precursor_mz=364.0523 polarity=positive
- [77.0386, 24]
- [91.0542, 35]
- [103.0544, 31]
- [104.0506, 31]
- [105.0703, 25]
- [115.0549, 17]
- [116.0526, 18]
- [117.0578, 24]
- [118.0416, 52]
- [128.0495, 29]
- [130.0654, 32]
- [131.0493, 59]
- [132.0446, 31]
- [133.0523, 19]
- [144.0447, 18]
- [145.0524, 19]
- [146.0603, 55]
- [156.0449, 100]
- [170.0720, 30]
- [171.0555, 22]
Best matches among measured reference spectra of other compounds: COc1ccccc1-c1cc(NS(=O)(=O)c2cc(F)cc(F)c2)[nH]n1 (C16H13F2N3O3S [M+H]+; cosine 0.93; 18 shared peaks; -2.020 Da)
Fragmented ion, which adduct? [M+H]+
Formula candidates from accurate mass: C11H17ClF3N3OS2 (-0.9 ppm), C16H14ClN3O3S (+1.6 ppm), C14H19ClNO4PS (-2.9 ppm), C9H14ClF3N5O3P (-6.8 ppm), C11H11F6N3O2S (-7.1 ppm); 138 CHNOPSFCl formulas within 10 ppm
What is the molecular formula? C16H14ClN3O3S
Formula, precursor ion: C16H15ClN3O3S+
Mass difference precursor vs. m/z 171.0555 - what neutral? C6H8ClNO2S
SMILES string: COc1ccccc1-c1cc(NS(=O)(=O)c2cccc(Cl)c2)[nH]n1
Which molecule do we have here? 3-chloro-N-[3-(2-methoxyphenyl)-1H-pyrazol-5-yl]benzene-1-sulfonamide
Instrument: Bruker timsTOF Pro 2
CE: 60 eV
CCS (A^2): 184.9
